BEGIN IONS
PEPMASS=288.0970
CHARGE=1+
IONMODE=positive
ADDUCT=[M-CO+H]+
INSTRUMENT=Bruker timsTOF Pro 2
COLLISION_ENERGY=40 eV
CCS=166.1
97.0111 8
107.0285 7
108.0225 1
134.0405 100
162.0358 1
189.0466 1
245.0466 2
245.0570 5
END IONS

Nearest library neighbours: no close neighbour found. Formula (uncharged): C16H14FN3OS. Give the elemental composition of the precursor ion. C15H15FN3S+. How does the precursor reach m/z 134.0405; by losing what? C7H10N2S. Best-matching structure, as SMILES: N#Cc1ccc(F)c(CN2CCNC(=O)C2c2cccs2)c1. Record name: 4-fluoro-3-{[3-oxo-2-(thiophen-2-yl)piperazin-1-yl]methyl}benzonitrile.
